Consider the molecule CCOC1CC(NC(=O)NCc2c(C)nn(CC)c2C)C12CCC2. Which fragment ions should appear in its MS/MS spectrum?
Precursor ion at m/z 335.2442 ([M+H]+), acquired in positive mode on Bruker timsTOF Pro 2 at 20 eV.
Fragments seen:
Intense (> 30 %): 125.108 [C7H13N2+] 137.108 [C8H13N2+] 335.245 [C18H31N4O2+] | Moderate (5–30 %): 180.114 [C9H14N3O+]
Ion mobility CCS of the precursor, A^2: 190.3
